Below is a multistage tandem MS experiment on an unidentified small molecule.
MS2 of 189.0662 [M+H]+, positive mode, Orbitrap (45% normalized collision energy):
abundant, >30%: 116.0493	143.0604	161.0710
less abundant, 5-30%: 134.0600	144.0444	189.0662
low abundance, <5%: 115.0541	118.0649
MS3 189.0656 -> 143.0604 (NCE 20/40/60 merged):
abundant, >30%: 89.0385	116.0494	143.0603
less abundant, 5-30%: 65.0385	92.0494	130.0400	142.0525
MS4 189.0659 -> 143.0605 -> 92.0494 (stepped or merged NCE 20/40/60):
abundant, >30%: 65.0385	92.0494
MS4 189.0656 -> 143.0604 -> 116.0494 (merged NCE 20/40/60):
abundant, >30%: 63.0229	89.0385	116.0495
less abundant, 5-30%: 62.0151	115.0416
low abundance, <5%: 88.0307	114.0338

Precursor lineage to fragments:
C10H9N2O2+ -(CH2O2)-> C9H7N2+ -(C3HN)-> C6H6N+
C10H9N2O2+ -(CH2O2)-> C9H7N2+ -(CHN)-> C8H6N+
formula: C10H8N2O2
smiles: c1c[nH]c(-c2ccccc2C(=O)O)n1
name: 2-(1H-imidazol-2-yl)benzoic acid
